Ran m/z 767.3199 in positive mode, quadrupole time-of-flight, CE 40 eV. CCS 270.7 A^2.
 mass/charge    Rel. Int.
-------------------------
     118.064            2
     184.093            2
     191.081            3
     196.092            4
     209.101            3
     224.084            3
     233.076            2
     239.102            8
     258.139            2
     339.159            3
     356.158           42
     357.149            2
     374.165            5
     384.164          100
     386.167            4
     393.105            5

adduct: [2M+H]+
formula: C20H19F2N5O
smiles: Cc1ccc(-c2nnn(CC(=O)N3CCC(c4c(F)cccc4F)C3)n2)cc1
